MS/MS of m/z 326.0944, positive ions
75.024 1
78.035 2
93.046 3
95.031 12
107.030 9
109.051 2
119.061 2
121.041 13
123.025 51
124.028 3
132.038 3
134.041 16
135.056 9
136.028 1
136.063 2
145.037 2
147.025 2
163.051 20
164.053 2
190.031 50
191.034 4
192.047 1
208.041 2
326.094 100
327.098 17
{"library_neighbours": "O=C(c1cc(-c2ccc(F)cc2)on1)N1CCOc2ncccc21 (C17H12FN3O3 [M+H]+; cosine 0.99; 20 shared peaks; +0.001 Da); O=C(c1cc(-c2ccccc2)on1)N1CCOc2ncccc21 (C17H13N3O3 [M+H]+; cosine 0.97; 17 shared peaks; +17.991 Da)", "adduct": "[M+H]+", "neutral_mass": "325.0863", "formula": "C17H12FN3O3", "precursor_ion": "C17H13FN3O3+", "smiles": "O=C(c1cc(-c2ccccc2F)on1)N1CCOc2ncccc21", "instrument": "Bruker timsTOF Pro 2", "collision_energy": "stepped 20/40/60 eV", "ccs": "175.8"}
